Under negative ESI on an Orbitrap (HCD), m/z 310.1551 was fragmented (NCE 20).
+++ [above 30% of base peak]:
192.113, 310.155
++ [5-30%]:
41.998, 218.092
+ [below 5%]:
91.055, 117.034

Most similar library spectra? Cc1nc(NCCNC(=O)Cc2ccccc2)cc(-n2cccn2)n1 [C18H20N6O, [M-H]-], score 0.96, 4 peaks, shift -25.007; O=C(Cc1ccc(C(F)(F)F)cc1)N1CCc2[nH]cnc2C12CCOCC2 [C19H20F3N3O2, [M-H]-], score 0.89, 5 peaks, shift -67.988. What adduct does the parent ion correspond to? [M-H]-. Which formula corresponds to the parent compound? C18H21N3O2. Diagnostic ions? 41.998 = cyanate. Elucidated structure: Cc1ccc(C(=O)NCCCNC(=O)Cc2ccccc2)cn1. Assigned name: 6-Methyl-N-(3-phenylacetylamino-propyl)-nicotinamide.
